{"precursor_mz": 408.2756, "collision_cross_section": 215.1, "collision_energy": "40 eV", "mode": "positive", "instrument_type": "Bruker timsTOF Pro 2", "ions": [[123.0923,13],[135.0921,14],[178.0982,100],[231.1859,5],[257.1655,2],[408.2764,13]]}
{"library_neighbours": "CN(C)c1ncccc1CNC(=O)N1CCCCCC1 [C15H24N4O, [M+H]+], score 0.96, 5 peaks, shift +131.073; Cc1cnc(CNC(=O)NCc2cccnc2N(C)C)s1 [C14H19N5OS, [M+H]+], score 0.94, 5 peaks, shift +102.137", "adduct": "[M+H]+", "neutral_mass": "407.2685", "formula": "C24H33N5O", "fragments": "231.1859 C15H23N2+; 178.0982 C9H12N3O+; 135.0921 C8H11N2+; 123.0923 C7H11N2+", "smiles": "O=C(NCc1cnc2n1CCCC2)N1CCC2(CCN(Cc3ccccc3)CC2)C1"}
